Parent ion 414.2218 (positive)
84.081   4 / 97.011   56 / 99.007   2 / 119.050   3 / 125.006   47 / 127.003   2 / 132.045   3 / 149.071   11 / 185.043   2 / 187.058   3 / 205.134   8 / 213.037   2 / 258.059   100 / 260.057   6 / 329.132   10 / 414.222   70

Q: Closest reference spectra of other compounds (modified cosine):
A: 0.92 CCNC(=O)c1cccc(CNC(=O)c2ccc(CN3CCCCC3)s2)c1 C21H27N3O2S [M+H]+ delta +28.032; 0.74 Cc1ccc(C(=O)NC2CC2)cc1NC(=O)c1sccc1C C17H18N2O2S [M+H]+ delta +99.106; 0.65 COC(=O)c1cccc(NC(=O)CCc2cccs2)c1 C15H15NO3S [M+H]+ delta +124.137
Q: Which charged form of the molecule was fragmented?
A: [M+H]+
Q: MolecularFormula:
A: C23H31N3O2S
Q: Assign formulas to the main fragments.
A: 329.132 C18H21N2O2S+; 258.059 C14H12NO2S+; 149.071 C8H9N2O+; 125.006 C6H5OS+; 97.011 C5H5S+
Q: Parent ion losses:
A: C5H11N (piperidine) to 329.132
Q: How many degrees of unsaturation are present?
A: 10
Q: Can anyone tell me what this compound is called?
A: N-({3-[(butan-2-yl)carbamoyl]phenyl}methyl)-5-[(piperidin-1-yl)methyl]thiophene-2-carboxamide
Q: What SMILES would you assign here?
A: CCC(C)NC(=O)c1cccc(CNC(=O)c2ccc(CN3CCCCC3)s2)c1
Q: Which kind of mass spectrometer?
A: Bruker timsTOF Pro 2
Q: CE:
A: 20/40/60 eV combined
Q: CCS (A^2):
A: 197.5
